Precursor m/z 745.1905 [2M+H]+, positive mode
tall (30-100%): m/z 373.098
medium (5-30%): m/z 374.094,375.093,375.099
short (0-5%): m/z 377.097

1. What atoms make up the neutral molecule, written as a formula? C16H21ClN2O4S
2. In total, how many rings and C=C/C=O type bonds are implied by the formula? 7
3. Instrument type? Bruker timsTOF Pro 2
4. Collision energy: 20 eV
5. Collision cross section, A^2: 251.1
